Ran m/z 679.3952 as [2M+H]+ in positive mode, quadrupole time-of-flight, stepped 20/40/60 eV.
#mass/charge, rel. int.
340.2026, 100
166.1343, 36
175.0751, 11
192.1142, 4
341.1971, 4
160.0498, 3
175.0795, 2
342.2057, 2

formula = C20H25N3O2
name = 1-[2-(2-methoxyphenyl)cyclopropanecarbonyl]-3-(5-methyl-1H-pyrazol-3-yl)piperidine
smiles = COc1ccccc1C1CC1C(=O)N1CCCC(c2cc(C)[nH]n2)C1
